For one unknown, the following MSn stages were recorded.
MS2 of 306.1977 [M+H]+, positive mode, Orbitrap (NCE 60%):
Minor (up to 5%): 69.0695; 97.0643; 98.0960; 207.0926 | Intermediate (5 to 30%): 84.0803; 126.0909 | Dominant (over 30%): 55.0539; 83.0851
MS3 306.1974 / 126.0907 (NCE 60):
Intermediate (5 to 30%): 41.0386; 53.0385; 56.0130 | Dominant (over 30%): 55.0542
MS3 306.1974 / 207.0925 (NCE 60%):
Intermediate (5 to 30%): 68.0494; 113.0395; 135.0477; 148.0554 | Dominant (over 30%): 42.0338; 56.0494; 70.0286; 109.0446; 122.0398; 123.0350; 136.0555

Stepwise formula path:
C17H25FN3O+, minus C10H13FN2 gives C7H12NO+
C17H25FN3O+, minus C6H13N gives C11H12FN2O+
Which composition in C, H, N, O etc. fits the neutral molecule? C17H24FN3O
Known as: 4-(4-fluorophenyl)piperazinyl 4-methylpiperidyl ketone
Which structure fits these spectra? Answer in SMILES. N1(c2ccc(F)cc2)CCN(C(=O)N2CCC(C)CC2)CC1
